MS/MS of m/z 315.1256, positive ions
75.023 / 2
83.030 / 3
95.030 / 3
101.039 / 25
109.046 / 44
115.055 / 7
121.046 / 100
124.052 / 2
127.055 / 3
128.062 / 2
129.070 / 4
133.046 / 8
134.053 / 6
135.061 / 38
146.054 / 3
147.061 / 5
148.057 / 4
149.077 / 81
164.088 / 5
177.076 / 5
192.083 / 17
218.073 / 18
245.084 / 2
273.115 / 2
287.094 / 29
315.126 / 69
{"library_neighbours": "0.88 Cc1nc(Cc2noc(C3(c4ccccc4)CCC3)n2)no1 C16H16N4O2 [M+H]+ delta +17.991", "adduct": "[M+H]+", "neutral_mass": "314.1179", "formula": "C16H15FN4O2", "fragments": "149.077 C10H10F+, 121.046 C8H6F+, 109.046 C7H6F+", "name": "5-[1-(4-fluorophenyl)cyclobutyl]-3-[(5-methyl-1,2,4-oxadiazol-3-yl)methyl]-1,2,4-oxadiazole", "smiles": "Cc1nc(Cc2noc(C3(c4ccc(F)cc4)CCC3)n2)no1", "instrument": "Bruker timsTOF Pro 2", "collision_energy": "20/40/60 eV combined", "ccs": "167.9"}
